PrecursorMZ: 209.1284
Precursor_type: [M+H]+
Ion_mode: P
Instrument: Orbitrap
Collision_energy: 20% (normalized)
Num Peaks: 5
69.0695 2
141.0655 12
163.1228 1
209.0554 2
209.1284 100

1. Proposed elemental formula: C11H16N2O2
2. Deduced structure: CC(C)c1nc2c([nH]1)CC(C(=O)O)CC2
